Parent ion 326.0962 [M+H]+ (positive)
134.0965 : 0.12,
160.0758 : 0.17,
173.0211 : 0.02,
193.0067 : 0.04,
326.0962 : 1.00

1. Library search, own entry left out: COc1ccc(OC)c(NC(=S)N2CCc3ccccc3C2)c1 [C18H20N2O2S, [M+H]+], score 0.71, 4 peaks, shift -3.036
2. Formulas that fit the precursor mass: C12H18F2NO5P (-0.4 ppm), C17H15N3O2S (+1.3 ppm), C9H19N5O4S2 (+3.3 ppm), C16H20ClNO2S (-4.3 ppm); 32 CHNOPSFCl formulas within 5 ppm
3. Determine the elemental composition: C17H15N3O2S
4. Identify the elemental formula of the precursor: C17H16N3O2S+
5. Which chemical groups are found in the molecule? amide; benzene ring; thiophene
6. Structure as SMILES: O=C(Cc1nnc(-c2ccsc2)o1)N1CCc2ccccc2C1
7. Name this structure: 1-(1,2,3,4-TETRAHYDROISOQUINOLIN-2-YL)-2-[5-(THIOPHEN-3-YL)-1,3,4-OXADIAZOL-2-YL]ETHAN-1-ONE
8. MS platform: Orbitrap ID-X
9. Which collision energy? NCE 20%
